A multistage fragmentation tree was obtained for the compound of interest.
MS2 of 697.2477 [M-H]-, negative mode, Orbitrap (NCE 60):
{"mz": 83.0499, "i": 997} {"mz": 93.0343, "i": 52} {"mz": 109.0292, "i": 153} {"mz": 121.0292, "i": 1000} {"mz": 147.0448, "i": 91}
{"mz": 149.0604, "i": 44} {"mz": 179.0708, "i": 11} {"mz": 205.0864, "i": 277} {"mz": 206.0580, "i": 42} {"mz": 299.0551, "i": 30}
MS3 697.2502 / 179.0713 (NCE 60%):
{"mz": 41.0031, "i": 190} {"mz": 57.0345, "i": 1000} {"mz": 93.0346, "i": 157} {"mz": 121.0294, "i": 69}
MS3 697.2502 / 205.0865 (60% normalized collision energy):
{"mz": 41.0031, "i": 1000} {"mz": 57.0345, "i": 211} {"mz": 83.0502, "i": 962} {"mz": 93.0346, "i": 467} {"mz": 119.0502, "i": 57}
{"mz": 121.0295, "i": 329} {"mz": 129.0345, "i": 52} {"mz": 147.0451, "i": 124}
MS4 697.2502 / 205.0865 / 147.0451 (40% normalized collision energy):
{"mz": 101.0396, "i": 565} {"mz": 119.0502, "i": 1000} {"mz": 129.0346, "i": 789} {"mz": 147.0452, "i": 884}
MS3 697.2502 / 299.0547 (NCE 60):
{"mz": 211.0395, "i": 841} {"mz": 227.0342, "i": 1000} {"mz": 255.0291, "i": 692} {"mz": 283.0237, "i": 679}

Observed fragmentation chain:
C36H41O14-, minus C26H30O11 gives C10H11O3-
C36H41O14-, minus C24H28O11 gives C12H13O3-, minus C3H6O gives C9H7O2-
C36H41O14-, minus C20H30O8 gives C16H11O6-
Elemental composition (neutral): C36H42O14. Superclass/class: Phenylpropanoids and polyketides > Diarylheptanoids > Linear diarylheptanoids. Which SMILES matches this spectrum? COc1ccc(C=CC(=O)OCC2OC(OC(CCc3ccc(O)c(O)c3)CC(=O)CCc3ccc(O)c(O)c3)C(O)C(O)C2O)cc1OC.
